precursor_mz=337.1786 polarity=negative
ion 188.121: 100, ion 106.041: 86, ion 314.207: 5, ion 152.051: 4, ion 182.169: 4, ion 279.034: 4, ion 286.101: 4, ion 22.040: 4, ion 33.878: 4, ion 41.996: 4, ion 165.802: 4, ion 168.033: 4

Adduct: [M-H]-
Formula: C18H22N6O
Fragments: 188.121 C11H14N3-, 106.041 C5H4N3-
Smiles: Cc1ncncc1C(=O)N1CC(c2nc(C3CC3)n[nH]2)C(C2CC2)C1
Name: 5-[(3R,4R)-3-cyclopropyl-4-(3-cyclopropyl-1H-1,2,4-triazol-5-yl)pyrrolidine-1-carbonyl]-4-methylpyrimidine
Instrument: Bruker timsTOF Pro 2
Collision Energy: 60 eV
Ccs: 195.7
